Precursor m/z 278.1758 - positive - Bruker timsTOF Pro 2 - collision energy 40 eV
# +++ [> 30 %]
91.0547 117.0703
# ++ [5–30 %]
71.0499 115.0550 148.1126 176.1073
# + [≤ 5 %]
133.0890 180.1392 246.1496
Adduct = [M+H]+
Neutral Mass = 277.1678
Precursor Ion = C16H24NO3+
Fragments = 176.1073 C11H14NO+, 117.0703 C9H9+, 91.0547 C7H7+
Diagnostic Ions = 91.0547 = benzyl/tropylium
Formula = C16H23NO3
Rdbe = 6
Groups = amide; methoxy; benzene ring
Smiles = COCC(Cc1ccccc1)N(C)C(=O)C1CCCO1
